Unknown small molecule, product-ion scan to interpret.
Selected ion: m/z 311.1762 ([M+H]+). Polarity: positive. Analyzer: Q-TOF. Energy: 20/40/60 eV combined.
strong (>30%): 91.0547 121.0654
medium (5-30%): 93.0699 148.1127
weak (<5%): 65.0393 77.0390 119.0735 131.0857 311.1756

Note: [M+H]+ assumed; M = 311.1762 - 1.0073 = 310.1689 Da.
10 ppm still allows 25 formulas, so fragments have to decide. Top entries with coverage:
C16H23FN2O3 -1.1 ppm, 99%
C19H22N2O2 +2.6 ppm, 99%
C17H27O3P -2.8 ppm, 90%
C12H19FN8O +7.5 ppm, 99%
C16H26N2O2S -8.3 ppm, 99%
Parsimony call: C19H22N2O2 (+2.6 ppm, RDBE 10) beats C16H23FN2O3, which covers the fragments equally but needs more heteroatom kinds.
Explained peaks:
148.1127 C10H14N+, loss of C9H9NO2
131.0857 C10H11+, loss of C9H12N2O2
121.0654 C8H9O+, loss of C11H14N2O
93.0699 C7H9+, loss of C12H14N2O2
91.0547 C7H7+, loss of C12H16N2O2; benzyl/tropylium
65.0393 C5H5+, loss of C14H18N2O2
Substructure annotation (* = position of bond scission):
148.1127 *NCC1(c2ccccc2)CC1
131.0857 *CC1(c2ccccc2)CC1
121.0654 *Cc1ccccc1OC
93.0699 *Cc1ccccc1*
Result: 1-[(2-methoxyphenyl)methyl]-3-[(1-phenylcyclopropyl)methyl]urea | C19H22N2O2 | C1CC1(CNC(=O)NCc1ccccc1OC)c1ccccc1
